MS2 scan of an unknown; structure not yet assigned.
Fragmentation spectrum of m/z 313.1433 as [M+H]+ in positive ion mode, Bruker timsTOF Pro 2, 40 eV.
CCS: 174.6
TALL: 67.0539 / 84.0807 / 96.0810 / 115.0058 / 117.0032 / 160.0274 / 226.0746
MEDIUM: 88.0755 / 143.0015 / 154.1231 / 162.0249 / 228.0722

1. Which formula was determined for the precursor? C14H22ClN4O2+
2. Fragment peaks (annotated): 160.0274 C5H7ClN3O+; 115.0058 C4H4ClN2+; 96.0810 C6H10N+; 84.0807 C5H10N+; 67.0539 C5H7+
3. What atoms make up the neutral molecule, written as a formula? C14H21ClN4O2
4. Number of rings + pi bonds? 6
5. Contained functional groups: amide, alcohol, tertiary amine, pyrrolidine, pyrazole, aryl chloride
6. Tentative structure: O=C(Cn1cc(Cl)cn1)NC1CCCC1N1CCC(O)C1
